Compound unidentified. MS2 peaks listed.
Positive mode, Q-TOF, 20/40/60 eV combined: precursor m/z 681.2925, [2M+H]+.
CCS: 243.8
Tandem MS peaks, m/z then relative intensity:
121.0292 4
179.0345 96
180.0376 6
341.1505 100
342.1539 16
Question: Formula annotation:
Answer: C19H20N2O4
Question: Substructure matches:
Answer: carboxylic acid; amide; aniline nitrogen; benzene ring
Question: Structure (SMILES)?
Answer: CN1CCCN(C(=O)c2ccc(OCC(=O)O)cc2)c2ccccc21
